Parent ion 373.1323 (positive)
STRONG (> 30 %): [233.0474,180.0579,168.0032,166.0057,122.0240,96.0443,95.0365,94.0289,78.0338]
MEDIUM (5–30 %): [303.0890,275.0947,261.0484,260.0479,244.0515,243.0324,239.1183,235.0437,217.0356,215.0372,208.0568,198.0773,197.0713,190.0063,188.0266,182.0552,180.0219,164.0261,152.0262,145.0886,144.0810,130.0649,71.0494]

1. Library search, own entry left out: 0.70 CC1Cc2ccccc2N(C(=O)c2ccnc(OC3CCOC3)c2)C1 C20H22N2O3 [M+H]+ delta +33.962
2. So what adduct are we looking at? [M+H]+
3. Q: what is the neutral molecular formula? C20H21ClN2O3
4. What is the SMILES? O=C(c1ccnc(OC2CCOC2)c1)N1CCCCc2c(Cl)cccc21
5. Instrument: Bruker timsTOF Pro 2
6. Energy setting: 60 eV
7. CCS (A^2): 187.3
